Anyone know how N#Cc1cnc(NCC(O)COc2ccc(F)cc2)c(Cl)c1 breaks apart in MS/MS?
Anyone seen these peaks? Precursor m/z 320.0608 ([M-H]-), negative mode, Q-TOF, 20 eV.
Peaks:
strong (>30%): 111.026
medium (5-30%): 142.041 178.018 208.028 320.061
CCS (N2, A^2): 172.5
